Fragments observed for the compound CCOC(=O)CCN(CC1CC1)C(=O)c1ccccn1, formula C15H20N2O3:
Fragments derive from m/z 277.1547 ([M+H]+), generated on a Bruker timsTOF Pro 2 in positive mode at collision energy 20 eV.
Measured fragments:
| m/z | rel. int. |
|---|---|
| 277.155 | 44 |
| 223.108 | 53 |
| 205.098 | 9 |
| 177.067 | 100 |
| 159.092 | 8 |
| 135.056 | 26 |
| 123.056 | 28 |
| 106.029 | 4 |
| 105.045 | 2 |
| 101.060 | 6 |
